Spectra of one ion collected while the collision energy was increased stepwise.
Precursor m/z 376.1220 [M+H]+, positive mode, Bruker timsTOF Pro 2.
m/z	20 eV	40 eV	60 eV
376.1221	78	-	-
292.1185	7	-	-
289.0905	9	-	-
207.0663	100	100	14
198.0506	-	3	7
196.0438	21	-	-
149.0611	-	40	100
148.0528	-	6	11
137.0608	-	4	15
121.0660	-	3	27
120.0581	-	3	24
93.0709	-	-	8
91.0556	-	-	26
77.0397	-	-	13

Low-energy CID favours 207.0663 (C11H11O4+), whereas high-energy CID favours 149.0611 (C9H9O2+).
- Give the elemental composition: C19H21NO5S
- Identify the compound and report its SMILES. Cc1cc(C(=O)N2CCOC(c3ccsc3)C2)cc(C)c1OCC(=O)O
